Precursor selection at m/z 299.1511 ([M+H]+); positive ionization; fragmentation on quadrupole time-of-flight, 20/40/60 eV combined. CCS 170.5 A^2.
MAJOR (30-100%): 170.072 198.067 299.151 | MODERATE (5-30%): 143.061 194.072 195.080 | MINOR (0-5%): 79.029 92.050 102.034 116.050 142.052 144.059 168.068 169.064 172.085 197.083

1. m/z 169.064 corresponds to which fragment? C12H9O+
2. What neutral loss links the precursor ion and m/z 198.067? C5H11NO
3. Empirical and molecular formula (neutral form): C16H18N4O2
4. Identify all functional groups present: amide; aniline nitrogen; benzene ring; pyrimidine
5. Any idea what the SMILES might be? O=C(NCC1(C)COC1)c1cccc(Nc2ncccn2)c1
